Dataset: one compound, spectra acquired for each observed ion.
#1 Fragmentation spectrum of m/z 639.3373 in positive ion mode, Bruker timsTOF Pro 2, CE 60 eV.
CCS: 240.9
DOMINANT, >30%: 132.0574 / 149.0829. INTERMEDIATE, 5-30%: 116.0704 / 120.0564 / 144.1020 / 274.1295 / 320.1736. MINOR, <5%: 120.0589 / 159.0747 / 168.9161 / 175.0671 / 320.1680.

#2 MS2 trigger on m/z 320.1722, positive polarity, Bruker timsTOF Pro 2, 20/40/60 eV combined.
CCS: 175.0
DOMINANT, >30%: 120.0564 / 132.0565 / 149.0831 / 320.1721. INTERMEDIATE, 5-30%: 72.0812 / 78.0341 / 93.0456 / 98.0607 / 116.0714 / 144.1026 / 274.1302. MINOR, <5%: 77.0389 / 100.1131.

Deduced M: 319.1650 from 639.3373 as [2M+H]+; 319.1649 from 320.1722 as [M+H]+.
What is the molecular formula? C15H21N5O3
Peak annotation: from the [2M+H]+ precursor, 274.1295 C13H16N5O2+; 149.0829 C7H9N4+; 144.1020 C7H14NO2+; 132.0574 C7H6N3+; 116.0704 C5H10NO2+
Inferred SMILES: CCOC(=O)NC(C(=O)NCc1nnc2ccccn12)C(C)C
